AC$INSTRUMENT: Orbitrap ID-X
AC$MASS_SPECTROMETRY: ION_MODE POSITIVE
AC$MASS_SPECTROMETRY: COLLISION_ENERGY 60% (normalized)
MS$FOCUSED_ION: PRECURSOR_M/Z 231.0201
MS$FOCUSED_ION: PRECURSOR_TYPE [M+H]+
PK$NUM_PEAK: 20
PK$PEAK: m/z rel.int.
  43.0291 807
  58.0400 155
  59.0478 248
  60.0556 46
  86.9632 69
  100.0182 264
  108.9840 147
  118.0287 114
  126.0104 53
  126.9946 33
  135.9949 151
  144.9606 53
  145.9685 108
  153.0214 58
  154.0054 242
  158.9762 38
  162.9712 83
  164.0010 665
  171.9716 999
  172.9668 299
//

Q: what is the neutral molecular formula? C8H8Cl2N4. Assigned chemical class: Benzenoids > Benzene and substituted derivatives > Halobenzenes. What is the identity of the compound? guanabenz. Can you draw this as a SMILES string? NC(N)=NN=Cc1c(Cl)cccc1Cl.
